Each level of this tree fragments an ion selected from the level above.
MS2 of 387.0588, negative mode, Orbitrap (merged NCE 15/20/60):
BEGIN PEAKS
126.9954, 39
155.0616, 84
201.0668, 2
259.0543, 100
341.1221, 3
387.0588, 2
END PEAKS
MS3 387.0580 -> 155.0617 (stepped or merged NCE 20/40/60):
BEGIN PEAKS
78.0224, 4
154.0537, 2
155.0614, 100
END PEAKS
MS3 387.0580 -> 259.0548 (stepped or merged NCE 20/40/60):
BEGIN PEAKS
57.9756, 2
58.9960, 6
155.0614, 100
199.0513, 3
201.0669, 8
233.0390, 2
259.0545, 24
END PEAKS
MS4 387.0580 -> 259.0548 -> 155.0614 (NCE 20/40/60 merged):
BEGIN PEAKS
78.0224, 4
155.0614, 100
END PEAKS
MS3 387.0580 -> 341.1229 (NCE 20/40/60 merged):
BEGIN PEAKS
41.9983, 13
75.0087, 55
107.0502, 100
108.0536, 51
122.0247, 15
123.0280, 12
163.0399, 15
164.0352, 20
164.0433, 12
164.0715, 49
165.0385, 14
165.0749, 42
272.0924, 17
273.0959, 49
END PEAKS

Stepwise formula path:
C19H16ClN2O3S- -(C9H9ClO3S)-> C10H7N2-
C19H16ClN2O3S- -(C6H5ClO)-> C13H11N2O2S- -(C3H4O2S)-> C10H7N2-
Question: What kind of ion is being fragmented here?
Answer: [M-H]-
Question: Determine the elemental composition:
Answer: C19H17ClN2O3S
Question: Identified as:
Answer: 5-benzyl-2-{[2-(4-chlorophenoxy)ethyl]sulfanyl}-6-hydroxy-4(3H)-pyrimidinone
Question: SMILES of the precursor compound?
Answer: O=c1[nH]c(SCCOc2ccc(Cl)cc2)nc(O)c1Cc1ccccc1
